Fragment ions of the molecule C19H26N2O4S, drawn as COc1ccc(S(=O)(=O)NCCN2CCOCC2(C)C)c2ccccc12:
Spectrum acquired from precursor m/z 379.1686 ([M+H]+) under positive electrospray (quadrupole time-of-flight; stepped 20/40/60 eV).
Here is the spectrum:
[145.0654,67] = C10H9O+;[149.0385,118];[157.0656,289] = C11H9O+;[173.0605,306];[221.0280,70] = C11H9O3S+;[307.1122,74] = C15H19N2O3S+;[379.1694,1000] = C19H27N2O4S+
CCS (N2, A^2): 188.6
